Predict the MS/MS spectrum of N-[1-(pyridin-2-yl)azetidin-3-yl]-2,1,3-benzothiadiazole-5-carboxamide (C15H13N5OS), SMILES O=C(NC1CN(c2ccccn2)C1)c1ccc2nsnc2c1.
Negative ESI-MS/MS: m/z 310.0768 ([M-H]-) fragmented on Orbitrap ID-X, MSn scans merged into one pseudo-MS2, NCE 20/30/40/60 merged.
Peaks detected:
41.003 4 C2HO-
41.998 2 CNO-
50.003 5 C3N-
56.980 11
57.976 13
91.030 19 C5H3N2-
107.991 11
108.987 14
135.002 100 C6H3N2S-
149.018 11
153.012 27
177.013 14 C8H5N2OS-
204.023 80 C9H6N3OS-
310.076 23 C15H12N5OS-
